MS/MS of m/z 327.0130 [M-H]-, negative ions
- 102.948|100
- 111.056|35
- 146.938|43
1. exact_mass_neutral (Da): 328.0204
2. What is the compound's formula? C14H14Cl2N2OS
3. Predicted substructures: amide, benzene ring, thiazole, aryl chloride
4. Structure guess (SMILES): CC(C)C(=O)Nc1ncc(Cc2cccc(Cl)c2Cl)s1
5. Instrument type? Orbitrap ID-X
6. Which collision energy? NCE 45
